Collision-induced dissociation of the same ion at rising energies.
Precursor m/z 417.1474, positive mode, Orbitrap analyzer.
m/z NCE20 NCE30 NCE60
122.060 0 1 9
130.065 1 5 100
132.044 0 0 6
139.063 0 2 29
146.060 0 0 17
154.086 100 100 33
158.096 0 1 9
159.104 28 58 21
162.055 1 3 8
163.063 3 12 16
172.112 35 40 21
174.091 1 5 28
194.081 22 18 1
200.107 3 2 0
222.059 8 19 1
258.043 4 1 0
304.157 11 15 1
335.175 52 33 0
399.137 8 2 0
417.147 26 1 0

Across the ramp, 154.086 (C8H12NO2+) is the base peak at the low end and 130.065 (C9H8N+) at the high end.
ADDUCT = [M+H]+
FRAGMENTS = 222.059 C11H12NO2S+, 194.081 C10H12NO3+, 163.063 C9H9NO2+, 159.104 C11H13N+, 154.086 C8H12NO2+, 146.060 C9H8NO+, 139.063 C7H9NO2+, 130.065 C9H8N+
FORMULA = C21H24N2O5S
SMILES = CCCn1cc(S(=O)(=O)CC(=O)Nc2ccc(OC)cc2OC)c2ccccc21
